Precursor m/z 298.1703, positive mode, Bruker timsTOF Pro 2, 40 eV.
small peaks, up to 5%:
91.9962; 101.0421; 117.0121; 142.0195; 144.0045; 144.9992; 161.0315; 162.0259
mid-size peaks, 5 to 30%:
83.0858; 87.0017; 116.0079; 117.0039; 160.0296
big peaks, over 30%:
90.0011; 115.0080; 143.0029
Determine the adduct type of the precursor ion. [M+H]+
Mass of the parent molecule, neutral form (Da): 297.1623
Elemental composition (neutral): C13H23N5OS
Exercise: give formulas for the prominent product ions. 160.0296 C3H6N5OS+, 143.0029 C3H3N4OS+, 115.0080 C2H3N4S+, 90.0011 C2H4NOS+, 83.0858 C6H11+
2D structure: CC(C)(C)NC(=O)CSc1nnnn1C1CCCCC1
